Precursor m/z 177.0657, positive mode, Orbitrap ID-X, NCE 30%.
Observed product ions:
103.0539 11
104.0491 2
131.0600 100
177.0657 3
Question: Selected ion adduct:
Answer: [M+H]+
Question: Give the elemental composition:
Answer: C9H8N2O2
Question: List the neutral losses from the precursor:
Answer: CH2O2 (formic acid (or H2O + CO)) to 131.0600
Question: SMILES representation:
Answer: O=C(O)Cn1ncc2ccccc21
